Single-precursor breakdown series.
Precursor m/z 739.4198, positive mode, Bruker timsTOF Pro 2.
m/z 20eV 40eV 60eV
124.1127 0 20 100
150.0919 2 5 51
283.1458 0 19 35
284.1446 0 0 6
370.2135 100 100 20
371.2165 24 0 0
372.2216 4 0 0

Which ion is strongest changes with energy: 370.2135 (C21H28N3O3+) at the low end, 124.1127 (C8H14N+) at the high end.
Q: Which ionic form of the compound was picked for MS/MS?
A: [2M+H]+
Q: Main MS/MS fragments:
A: 370.2135 C21H28N3O3+, 283.1458 C17H19N2O2+, 150.0919 C9H12NO+, 124.1127 C8H14N+
Q: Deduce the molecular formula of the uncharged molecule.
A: C21H27N3O3
Q: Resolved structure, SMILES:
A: CCn1c(C)cc(C(=O)Nc2cccc(C(=O)N3CCOCC3)c2C)c1C
